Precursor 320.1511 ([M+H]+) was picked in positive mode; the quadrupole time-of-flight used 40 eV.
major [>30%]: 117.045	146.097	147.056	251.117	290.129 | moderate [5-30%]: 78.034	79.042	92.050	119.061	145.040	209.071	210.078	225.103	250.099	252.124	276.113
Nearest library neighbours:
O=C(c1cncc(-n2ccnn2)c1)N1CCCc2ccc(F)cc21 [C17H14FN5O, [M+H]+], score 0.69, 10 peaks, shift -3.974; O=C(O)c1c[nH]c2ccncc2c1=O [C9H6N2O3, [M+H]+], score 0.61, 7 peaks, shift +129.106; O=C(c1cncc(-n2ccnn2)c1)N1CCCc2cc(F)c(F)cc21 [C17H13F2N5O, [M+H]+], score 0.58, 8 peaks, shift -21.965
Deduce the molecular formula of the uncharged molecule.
C18H17N5O
Annotate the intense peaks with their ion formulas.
251.117 C16H15N2O+, 146.097 C10H12N+, 117.045 C7H5N2+
Substructure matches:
amide; benzene ring; pyridine
Structure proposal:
c12ccccc1CC(C)CN2C(=O)c1cncc(-n2ccnn2)c1
Which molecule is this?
3-methyl-1-[5-(1H-1,2,3-triazol-1-yl)pyridine-3-carbonyl]-1,2,3,4-tetrahydroquinoline
